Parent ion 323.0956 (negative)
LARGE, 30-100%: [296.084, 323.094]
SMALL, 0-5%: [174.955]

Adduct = [M-H]-
Formula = C19H17ClN2O
Fragments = 296.084 C18H15ClNO-
Smiles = N#CC1(c2ccc(NC(=O)c3ccc(Cl)cc3)cc2)CCCC1
Name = 4-chloro-N-[4-(1-cyanocyclopentyl)phenyl]benzamide
Instrument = Orbitrap ID-X
Collision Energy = NCE 20/30/60 merged
